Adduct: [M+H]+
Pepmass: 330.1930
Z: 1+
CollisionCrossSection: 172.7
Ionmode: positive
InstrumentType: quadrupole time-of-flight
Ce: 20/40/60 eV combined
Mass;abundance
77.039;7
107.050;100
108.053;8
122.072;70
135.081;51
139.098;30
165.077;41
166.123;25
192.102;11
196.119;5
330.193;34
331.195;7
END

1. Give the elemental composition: C17H23N5O2
2. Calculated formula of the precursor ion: C17H24N5O2+
3. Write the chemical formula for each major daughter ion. 165.077 C7H9N4O+; 139.098 C6H11N4+; 135.081 C9H11O+; 122.072 C6H8N3+; 107.050 C7H7O+
4. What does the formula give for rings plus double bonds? 9
5. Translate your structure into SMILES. CC(Cc1ccc(O)cc1)N(C)C(=O)NC1CCCn2ncnc21
